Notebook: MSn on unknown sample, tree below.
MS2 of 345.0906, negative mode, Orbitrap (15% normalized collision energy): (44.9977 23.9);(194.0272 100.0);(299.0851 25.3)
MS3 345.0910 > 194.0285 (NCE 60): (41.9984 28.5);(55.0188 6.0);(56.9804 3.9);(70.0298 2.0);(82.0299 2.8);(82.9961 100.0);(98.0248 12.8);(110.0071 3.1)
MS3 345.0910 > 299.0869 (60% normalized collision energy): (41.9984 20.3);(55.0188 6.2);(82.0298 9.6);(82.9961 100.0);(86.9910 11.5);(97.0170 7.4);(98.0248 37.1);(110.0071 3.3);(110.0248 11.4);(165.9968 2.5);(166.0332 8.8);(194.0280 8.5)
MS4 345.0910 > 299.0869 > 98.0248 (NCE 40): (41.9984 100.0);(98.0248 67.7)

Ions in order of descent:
C17H17N2O4S- -(C8H9NO2)-> C9H8NO2S-
C17H17N2O4S- -(CH2O2)-> C16H15N2O2S- -(C12H11NS)-> C4H4NO2-
Adduct: [M+HCOO]-
Formula: C16H16N2O2S
Smiles: O=C(NCc1cccs1)C1CC(=O)N(c2ccccc2)C1
